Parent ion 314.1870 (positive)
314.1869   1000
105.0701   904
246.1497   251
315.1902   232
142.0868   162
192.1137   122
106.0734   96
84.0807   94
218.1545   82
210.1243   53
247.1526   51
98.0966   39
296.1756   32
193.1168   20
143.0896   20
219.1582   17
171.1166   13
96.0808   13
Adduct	[M+H]+
Candidate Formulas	C18H23N3O2 (+2.2 ppm), C8H24FN9OS (-3.6 ppm), C11H28N3O5P (+9.8 ppm); 25 CHNOPSFCl formulas within 10 ppm
Formula	C18H23N3O2
Fragments	246.1497 C15H20NO2+; 218.1545 C14H20NO+; 210.1243 C10H16N3O2+; 192.1137 C10H14N3O+; 142.0868 C7H12NO2+; 105.0701 C8H9+; 98.0966 C6H12N+; 84.0807 C5H10N+
Diagnostic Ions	84.0807 = tetrahydropyridinium (piperidine type)
Rdbe	9
Smiles	c1ccc(CCOCC(=O)N2CCCC(n3cccn3)C2)cc1
Instrument	Bruker timsTOF Pro 2
Collision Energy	20 eV
Ccs	169.4
